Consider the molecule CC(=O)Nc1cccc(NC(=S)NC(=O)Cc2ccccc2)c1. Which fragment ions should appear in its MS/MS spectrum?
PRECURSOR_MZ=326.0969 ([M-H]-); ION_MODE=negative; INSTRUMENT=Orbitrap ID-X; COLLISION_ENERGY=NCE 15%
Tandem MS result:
S above 30% of base peak at m/z 191.0276 [C9H7N2OS-] 208.0540 [C9H10N3OS-] 174.0663.
M 5-30% at m/z 57.9751 [CNS-] 267.1129 326.0956 [C17H16N3O2S-].
W below 5% at m/z 292.1083.
